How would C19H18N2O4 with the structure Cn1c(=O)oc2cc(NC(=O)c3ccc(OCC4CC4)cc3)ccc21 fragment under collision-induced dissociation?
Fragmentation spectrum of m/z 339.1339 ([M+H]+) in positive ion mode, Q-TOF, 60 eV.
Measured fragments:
+++ (>30%): 121.0290 [C7H5O2+], 93.0337 [C6H5O+]
++ (5-30%): 65.0389 [C5H5+]
+ (<5%): 121.0767 [C7H9N2+], 108.0451 [C6H6NO+]
